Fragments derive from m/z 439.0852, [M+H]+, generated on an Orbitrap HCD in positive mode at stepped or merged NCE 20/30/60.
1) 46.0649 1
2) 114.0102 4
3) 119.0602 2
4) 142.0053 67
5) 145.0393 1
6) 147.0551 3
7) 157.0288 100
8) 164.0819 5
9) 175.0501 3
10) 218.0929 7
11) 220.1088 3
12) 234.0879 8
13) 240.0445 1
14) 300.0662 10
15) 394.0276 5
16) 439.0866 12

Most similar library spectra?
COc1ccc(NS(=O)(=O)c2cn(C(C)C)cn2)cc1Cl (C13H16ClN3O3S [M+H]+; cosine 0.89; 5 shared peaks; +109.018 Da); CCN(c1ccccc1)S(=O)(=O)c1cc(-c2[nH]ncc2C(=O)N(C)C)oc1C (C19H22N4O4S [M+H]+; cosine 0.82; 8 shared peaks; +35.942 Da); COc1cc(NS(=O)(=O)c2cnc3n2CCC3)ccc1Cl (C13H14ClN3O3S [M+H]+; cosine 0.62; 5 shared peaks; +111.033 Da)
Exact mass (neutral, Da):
438.0765
Chemical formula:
C18H19ClN4O5S
Fragment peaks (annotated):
394.0276 C16H13ClN3O5S+, 218.0929 C11H12N3O2+
Assigned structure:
COc1ccc(Cl)cc1NS(=O)(=O)c1cc(-c2[nH]ncc2C(=O)N(C)C)oc1C
What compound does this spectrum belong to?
5-{4-[(5-CHLORO-2-METHOXYPHENYL)SULFAMOYL]-5-METHYLFURAN-2-YL}-N,N-DIMETHYL-1H-PYRAZOLE-4-CARBOXAMIDE
